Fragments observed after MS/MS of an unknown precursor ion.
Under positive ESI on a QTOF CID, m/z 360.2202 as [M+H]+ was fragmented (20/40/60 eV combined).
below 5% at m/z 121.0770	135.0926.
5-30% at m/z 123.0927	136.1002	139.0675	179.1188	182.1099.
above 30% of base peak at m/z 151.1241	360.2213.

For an [M+H]+ ion, the uncharged species has mass 360.2202 - 1.0073 = 359.2129 Da.
10 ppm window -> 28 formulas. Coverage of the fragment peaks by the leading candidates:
C16H27F2N5O2 -1.0 ppm, 100%
C19H26FN5O +2.2 ppm, 100%
C13H28F3N5O3 -4.2 ppm, 100%
The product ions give C19H26FN5O and C16H27F2N5O2 the same support; formula: C19H26FN5O (+2.2 ppm, RDBE 9).
Can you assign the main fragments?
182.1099 C9H13FN3+, loss of C10H14N2O
179.1188 C10H15N2O+, loss of C9H12FN3
139.0675 C7H8FN2+, loss of C12H19N3O
Fragment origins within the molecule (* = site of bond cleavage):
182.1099 *N1CCN(c2ccc(F)cn2)CC1
179.1188 *C(=O)Cc1c(CC)nn(C)c1CC
Record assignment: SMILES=CCc1nn(C)c(CC)c1CC(=O)N1CCN(c2ccc(F)cn2)CC1; formula=C19H26FN5O
